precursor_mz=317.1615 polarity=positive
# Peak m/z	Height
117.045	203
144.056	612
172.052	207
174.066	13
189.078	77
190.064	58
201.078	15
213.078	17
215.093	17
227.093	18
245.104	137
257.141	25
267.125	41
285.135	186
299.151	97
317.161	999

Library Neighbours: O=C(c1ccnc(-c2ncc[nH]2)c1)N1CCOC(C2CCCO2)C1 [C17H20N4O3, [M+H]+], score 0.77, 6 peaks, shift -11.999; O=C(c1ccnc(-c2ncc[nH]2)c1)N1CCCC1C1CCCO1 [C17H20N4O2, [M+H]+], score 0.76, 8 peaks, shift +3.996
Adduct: [M+H]+
Neutral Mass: 316.1535
Formula: C16H20N4O3
Fragments: 299.151 C16H19N4O2+, 285.135 C15H17N4O2+, 267.125 C15H15N4O+, 245.104 C12H13N4O2+, 189.078 C9H9N4O+, 172.052 C9H6N3O+, 144.056 C8H6N3+, 117.045 C7H5N2+
Name: {1-[2-(1H-imidazol-2-yl)pyridine-4-carbonyl]-4-methoxy-2-methylpyrrolidin-2-yl}methanol
Smiles: COC1CN(C(=O)c2ccnc(-c3ncc[nH]3)c2)C(C)(CO)C1
Instrument: Bruker timsTOF Pro 2
Collision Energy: 20/40/60 eV combined
Ccs: 171.2
